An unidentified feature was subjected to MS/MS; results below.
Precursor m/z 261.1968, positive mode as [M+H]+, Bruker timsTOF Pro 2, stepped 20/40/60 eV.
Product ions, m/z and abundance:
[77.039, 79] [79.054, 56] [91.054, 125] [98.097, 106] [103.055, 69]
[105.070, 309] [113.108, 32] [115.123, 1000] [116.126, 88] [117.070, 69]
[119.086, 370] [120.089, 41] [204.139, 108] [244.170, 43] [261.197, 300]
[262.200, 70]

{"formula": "C16H24N2O", "smiles": "Cc1cccc(CCC(=O)N2CC(C)NC(C)C2)c1"}
